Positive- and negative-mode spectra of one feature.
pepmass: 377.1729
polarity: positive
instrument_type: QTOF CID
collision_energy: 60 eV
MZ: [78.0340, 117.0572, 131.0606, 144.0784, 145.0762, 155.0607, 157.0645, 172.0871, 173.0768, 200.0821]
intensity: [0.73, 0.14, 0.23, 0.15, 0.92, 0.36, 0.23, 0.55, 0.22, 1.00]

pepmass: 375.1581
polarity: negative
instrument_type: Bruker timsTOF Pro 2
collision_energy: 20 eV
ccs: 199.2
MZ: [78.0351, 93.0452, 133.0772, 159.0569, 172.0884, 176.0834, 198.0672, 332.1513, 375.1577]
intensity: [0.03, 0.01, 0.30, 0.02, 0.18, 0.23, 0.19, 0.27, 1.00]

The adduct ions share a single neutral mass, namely 376.1656 from 377.1729 as [M+H]+; 376.1654 from 375.1581 as [M-H]-.
- Formula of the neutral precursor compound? C20H20N6O2
- MS2 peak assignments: from the [M-H]- precursor, 332.1513 C19H18N5O-; 198.0672 C11H8N3O-; 176.0834 C9H10N3O-; 172.0884 C10H10N3-; 133.0772 C8H9N2-
- Give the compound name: 6-[5-ethyl-1-(pyridin-2-yl)-1H-pyrazole-4-amido]-2,3-dihydro-1H-indole-1-carboxamide
- What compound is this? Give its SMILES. CCc1c(C(=O)Nc2ccc3c(c2)N(C(N)=O)CC3)cnn1-c1ccccn1
